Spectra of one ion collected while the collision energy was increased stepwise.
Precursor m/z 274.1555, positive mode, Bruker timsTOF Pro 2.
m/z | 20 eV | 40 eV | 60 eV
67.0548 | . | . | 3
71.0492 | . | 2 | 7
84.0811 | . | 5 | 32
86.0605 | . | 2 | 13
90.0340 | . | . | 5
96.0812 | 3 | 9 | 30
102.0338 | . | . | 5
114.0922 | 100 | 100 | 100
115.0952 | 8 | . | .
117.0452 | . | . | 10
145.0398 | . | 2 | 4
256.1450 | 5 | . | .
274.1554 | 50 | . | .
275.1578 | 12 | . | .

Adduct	[M+H]+
Fragments	114.0922 C6H12NO+, 96.0812 C6H10N+, 86.0605 C4H8NO+, 84.0811 C5H10N+
Formula	C15H19N3O2
Smiles	N#Cc1ccccc1NC(=O)CCN1CCCC(O)C1
